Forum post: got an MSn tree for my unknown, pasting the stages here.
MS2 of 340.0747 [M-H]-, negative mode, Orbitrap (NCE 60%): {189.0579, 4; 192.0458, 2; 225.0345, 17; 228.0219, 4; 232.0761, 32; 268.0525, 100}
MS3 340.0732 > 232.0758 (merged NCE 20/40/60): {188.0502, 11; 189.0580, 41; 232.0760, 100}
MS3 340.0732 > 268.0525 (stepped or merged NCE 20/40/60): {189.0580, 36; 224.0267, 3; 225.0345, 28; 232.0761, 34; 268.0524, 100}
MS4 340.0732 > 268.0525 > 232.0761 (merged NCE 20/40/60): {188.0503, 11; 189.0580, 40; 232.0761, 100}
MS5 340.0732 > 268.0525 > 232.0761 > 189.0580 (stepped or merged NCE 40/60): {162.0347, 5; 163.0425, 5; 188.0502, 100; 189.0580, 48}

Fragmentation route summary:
C19H15ClNO3- -(C3H5ClO2)-> C16H10NO-
C19H15ClNO3- -(C3H4O2)-> C16H11ClNO- -(ClH)-> C16H10NO- -(C2H3O)-> C14H7N-
Formula	C19H16ClNO3
Class	Organoheterocyclic compounds > Indoles and derivatives > Indolecarboxylic acids and derivatives
Smiles	O=C(O)c1c[nH]c2cc(Cl)c(-c3ccc(C4(O)CCC4)cc3)cc12
